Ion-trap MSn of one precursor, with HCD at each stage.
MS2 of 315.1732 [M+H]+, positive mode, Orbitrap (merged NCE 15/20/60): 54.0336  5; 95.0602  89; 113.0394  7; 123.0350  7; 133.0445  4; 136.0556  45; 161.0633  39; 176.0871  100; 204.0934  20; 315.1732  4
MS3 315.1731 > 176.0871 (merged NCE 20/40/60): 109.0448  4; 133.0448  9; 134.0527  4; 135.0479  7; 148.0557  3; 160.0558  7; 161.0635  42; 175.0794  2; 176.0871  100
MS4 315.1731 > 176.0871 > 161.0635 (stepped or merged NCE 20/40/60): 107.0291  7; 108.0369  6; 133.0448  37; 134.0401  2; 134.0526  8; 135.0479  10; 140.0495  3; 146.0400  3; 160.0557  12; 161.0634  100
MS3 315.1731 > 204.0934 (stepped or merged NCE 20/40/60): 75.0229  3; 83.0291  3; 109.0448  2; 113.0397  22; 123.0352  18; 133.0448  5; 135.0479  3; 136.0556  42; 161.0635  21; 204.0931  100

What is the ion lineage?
C16H20FN6+ -(C5H9N3)-> C11H11FN3+
- What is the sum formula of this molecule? C16H19FN6
- Which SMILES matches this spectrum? Cc1c(C(C)NCc2cnn(C)c2)nnn1-c1ccc(F)cc1
